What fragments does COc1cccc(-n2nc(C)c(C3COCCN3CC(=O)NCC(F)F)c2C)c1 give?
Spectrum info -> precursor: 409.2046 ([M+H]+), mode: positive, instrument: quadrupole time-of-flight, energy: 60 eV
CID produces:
strong (>30%): 98.0604 245.1294 148.0764 215.1181 203.1187
medium (5-30%): 72.0448 107.0497 201.1027
CCS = 199.4
